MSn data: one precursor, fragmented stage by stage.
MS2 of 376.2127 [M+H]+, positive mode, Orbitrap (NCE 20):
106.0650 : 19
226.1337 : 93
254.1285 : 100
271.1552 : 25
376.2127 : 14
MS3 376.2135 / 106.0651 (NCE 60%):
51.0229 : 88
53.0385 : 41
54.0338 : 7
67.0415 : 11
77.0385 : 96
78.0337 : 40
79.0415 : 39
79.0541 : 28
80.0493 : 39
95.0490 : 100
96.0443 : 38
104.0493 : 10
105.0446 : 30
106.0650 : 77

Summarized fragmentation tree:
C22H26N5O+, minus C15H18N4O gives C7H8N+
Question: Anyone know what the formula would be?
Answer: C22H25N5O
Question: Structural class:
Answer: Amino acids, peptides, and analogues
Question: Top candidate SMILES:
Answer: Cc1cc(C)nc(NC(Cc2ccccc2)C(=O)NCCc2ccncc2)n1
